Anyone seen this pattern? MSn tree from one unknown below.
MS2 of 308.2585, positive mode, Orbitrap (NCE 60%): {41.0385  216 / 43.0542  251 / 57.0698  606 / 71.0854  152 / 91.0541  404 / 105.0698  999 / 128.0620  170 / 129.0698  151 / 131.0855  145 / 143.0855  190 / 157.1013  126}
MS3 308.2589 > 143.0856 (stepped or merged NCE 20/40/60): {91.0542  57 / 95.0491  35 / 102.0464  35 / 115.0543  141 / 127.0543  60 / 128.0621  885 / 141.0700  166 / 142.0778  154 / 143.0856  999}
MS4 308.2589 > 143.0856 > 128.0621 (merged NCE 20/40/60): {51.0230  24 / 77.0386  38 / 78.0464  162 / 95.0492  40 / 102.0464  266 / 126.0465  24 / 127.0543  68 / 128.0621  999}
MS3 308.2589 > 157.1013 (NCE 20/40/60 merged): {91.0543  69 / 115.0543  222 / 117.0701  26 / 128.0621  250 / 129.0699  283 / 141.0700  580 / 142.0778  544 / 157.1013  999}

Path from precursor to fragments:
C19H34NO2+ -(C8H23NO2)-> C11H11+ -(CH3)-> C10H8+
C19H34NO2+ -(C7H21NO2)-> C12H13+
{"adduct": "[M+H]+", "formula": "C19H33NO2", "name": "Fingolimod", "smiles": "C(CC)CCCCCc1ccc(CCC(N)(CO)CO)cc1"}
